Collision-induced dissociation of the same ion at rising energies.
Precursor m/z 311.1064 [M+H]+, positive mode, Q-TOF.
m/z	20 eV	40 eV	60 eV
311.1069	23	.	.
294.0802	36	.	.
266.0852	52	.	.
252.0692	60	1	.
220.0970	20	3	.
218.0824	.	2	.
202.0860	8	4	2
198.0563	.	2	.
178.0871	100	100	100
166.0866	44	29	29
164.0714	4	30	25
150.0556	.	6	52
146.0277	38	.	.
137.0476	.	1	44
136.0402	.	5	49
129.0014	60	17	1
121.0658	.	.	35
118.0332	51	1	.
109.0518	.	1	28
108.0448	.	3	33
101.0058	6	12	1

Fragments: 294.0802 C14H16NO4S+; 266.0852 C13H16NO3S+; 252.0692 C12H14NO3S+; 220.0970 C12H14NO3+; 178.0871 C10H12NO2+; 166.0866 C9H12NO2+; 164.0714 C9H10NO2+; 150.0556 C8H8NO2+
Formula: C14H18N2O4S
Name: 3-[(carbamoylmethyl)sulfanyl]-N-(3,4-dihydro-2H-1,5-benzodioxepin-7-yl)propanamide
Smiles: C(N)(=O)CSCCC(=O)Nc1ccc2c(c1)OCCCO2
